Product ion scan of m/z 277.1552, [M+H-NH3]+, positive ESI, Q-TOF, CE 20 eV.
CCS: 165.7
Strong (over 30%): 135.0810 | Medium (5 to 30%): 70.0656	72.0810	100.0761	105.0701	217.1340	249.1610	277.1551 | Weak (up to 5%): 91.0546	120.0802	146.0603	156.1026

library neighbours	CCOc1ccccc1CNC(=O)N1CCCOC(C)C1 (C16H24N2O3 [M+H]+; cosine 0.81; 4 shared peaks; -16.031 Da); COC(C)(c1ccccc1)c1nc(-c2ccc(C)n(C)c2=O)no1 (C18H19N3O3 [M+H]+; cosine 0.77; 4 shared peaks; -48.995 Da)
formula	C15H23N3O3
fragments	249.1610 C14H21N2O2+; 217.1340 C13H17N2O+; 135.0810 C9H11O+; 100.0761 C5H10NO+; 72.0810 C4H10N+
neutral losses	CO (carbon monoxide) to 249.1610
diagnostic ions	91.0546 = benzyl/tropylium
rdbe	6
smiles	COCc1ccc(CNC(=O)NCC(C)(C)C(N)=O)cc1
